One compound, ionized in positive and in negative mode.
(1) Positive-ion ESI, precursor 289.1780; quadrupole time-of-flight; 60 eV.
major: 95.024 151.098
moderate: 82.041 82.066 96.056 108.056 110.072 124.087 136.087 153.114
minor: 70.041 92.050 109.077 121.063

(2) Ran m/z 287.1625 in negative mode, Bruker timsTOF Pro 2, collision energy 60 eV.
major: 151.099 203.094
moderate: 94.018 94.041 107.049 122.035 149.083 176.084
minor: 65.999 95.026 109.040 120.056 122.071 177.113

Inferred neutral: 288.1707 from 289.1780 as [M+H]+, 288.1698 from 287.1625 as [M-H]-
- what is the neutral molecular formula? C14H20N6O
- Major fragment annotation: from the [M+H]+ precursor, 153.114 C7H13N4+; 151.098 C7H11N4+; 136.087 C7H10N3+; 95.024 C4H3N2O+; 82.066 C5H8N+
- SMILES: CC(C)n1cnnc1C1CCN(C(=O)c2cn[nH]c2)CC1
- Any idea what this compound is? 4-[4-(propan-2-yl)-4H-1,2,4-triazol-3-yl]-1-(1H-pyrazole-4-carbonyl)piperidine
